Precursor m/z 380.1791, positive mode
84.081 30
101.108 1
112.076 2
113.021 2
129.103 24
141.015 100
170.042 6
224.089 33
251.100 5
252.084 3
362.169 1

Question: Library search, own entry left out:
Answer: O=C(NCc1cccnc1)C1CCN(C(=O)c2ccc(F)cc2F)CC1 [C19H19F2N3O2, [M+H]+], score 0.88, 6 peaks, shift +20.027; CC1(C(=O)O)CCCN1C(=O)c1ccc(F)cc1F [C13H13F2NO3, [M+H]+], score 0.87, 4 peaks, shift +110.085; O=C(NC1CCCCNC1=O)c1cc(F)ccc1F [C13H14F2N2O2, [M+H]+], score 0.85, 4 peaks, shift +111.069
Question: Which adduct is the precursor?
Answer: [M+H]+
Question: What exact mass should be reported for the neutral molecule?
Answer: 379.1707
Question: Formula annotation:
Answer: C19H23F2N3O3
Question: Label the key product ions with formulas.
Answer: 251.100 C13H13F2N2O+; 224.089 C12H12F2NO+; 170.042 C8H6F2NO+; 141.015 C7H3F2O+; 129.103 C6H13N2O+; 84.081 C5H10N+
Question: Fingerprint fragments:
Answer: 84.081 = tetrahydropyridinium (piperidine type)
Question: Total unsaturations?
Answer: 9
Question: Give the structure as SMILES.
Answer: O=C(NC1CCCCNC1=O)C1CCN(C(=O)c2ccc(F)cc2F)CC1
Question: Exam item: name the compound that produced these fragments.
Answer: 1-(2,4-difluorobenzoyl)-N-(2-oxoazepan-3-yl)piperidine-4-carboxamide
Question: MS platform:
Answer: Bruker timsTOF Pro 2
Question: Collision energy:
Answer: 40 eV
Question: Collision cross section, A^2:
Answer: 182.9
